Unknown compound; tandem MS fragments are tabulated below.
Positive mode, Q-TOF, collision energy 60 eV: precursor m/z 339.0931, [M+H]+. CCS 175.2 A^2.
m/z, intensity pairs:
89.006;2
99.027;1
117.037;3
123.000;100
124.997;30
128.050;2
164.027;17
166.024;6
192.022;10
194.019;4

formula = C16H19ClN2O2S
smiles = CN(C(=O)c1c(Cl)c2ccccc2n1C)C1CCS(=O)CC1
name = 3-chloro-N,1-dimethyl-N-(1-oxo-1lambda4-thian-4-yl)-1H-indole-2-carboxamide
